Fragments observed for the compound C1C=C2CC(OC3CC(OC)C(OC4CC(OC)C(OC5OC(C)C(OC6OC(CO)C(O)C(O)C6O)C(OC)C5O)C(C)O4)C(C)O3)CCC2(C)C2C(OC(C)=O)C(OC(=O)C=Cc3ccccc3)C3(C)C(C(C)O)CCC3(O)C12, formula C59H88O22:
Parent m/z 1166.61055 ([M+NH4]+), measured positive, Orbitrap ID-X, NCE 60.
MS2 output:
67.05383 [32%]  69.03322 [43%]  71.04883 [20%]  79.05389 [27%]  83.04878 [20%]  85.02805 [42%]  85.06443 [23%]  87.04343 [25%]  95.04887 [100%]  97.06448 [96%]
